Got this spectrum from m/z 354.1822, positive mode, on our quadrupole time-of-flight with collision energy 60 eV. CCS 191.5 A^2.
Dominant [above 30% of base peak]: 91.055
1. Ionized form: [M+H]+
2. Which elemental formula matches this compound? C20H23N3O3
3. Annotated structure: C(N)(=O)CC1CCN(C(=O)c2ccc(OCc3ccccc3)nc2)CC1
